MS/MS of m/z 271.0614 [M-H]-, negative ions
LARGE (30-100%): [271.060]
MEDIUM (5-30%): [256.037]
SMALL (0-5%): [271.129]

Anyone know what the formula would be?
C15H12O5
What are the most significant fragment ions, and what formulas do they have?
256.037 C14H8O5-
Identify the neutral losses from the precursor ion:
CH3 (a methyl radical) to 256.037
Compute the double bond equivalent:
10
What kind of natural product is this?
Shikimates and Phenylpropanoids > Coumarins
Which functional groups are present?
phenol; methoxy; benzene ring
Please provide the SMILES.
COc1cc(O)c2c(=O)oc3cc(O)cc(C)c3c2c1
Name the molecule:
Alternariol monomethyl ether
Organisms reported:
Alternaria alternata, Alternaria tenuis, Alternaria porri, Alternaria mali and others
Instrument:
Orbitrap ID-X
Energy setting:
NCE 20%
